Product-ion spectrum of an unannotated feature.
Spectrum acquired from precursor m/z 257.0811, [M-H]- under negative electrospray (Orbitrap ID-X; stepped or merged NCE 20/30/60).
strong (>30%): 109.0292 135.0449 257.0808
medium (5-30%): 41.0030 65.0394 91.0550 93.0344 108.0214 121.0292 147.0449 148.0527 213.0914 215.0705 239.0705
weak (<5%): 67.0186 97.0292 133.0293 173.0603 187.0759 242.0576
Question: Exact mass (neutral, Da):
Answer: 258.0892
Question: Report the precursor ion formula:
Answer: C15H13O4-
Question: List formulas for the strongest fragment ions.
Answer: 215.0705 C13H11O3-, 147.0449 C9H7O2-, 135.0449 C8H7O2-, 121.0292 C7H5O2-, 109.0292 C6H5O2-, 91.0550 C7H7-, 65.0394 C5H5-, 41.0030 C2HO-
Question: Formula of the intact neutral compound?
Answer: C15H14O4
Question: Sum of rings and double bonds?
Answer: 9
Question: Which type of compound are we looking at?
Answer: Phenylpropanoids and polyketides > Isoflavonoids > Isoflavans
Question: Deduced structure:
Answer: Oc1ccc(C2COc3cc(O)ccc3C2)c(O)c1
Question: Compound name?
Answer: Demethylvestitol, (R)-
